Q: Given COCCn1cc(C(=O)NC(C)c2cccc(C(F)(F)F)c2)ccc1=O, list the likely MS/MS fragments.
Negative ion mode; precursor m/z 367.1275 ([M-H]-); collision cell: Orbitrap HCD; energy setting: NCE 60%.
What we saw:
m/z: 40.0191 Int.: 0.02 [C2H2N-]
m/z: 41.0031 Int.: 0.04 [C2HO-]
m/z: 41.9983 Int.: 0.12 [CNO-]
m/z: 44.9980 Int.: 0.04
m/z: 51.0238 Int.: 0.05
m/z: 80.0505 Int.: 0.03 [C5H6N-]
m/z: 92.0506 Int.: 0.34 [C6H6N-]
m/z: 93.0347 Int.: 0.06 [C6H5O-]
m/z: 94.0299 Int.: 1.00 [C5H4NO-]
m/z: 120.0457 Int.: 0.36 [C7H6NO-]
m/z: 145.0274 Int.: 0.71 [C7H4F3-]
m/z: 189.0173 Int.: 0.04
m/z: 199.0257 Int.: 0.09 [C9H4F3NO-]
